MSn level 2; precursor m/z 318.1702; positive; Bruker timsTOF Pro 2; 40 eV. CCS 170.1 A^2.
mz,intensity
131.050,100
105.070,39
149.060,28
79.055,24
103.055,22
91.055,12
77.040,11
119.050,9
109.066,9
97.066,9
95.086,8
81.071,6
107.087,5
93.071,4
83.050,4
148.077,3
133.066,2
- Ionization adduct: [M+H]+
- Exact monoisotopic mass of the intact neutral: 317.1627
- Parent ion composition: C18H24NO4+
- For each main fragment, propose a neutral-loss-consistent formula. 149.060 C9H9O2+, 131.050 C9H7O+, 105.070 C8H9+, 103.055 C8H7+, 79.055 C6H7+
- Formula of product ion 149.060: C9H9O2+
- Anyone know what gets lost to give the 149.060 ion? C9H15NO2
- What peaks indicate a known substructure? 91.055 = benzyl/tropylium, 77.040 = phenyl
- Neutral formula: C18H23NO4
- Ring/double-bond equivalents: 8
- What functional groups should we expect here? carboxylic acid; amide; benzene ring
- Annotated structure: O=C(O)c1ccc(CCNC(=O)C2CC2C2CCOCC2)cc1
